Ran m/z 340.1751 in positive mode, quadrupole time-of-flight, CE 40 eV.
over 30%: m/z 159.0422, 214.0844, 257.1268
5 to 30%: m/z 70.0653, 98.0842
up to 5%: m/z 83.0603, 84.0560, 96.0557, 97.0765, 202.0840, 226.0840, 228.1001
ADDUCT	[M+H]+
FORMULA	C16H20F3N5
GROUPS	tertiary amine, benzene ring, piperazine, trifluoromethyl
SMILES	Cn1nncc1CN1CCN(Cc2ccc(C(F)(F)F)cc2)CC1
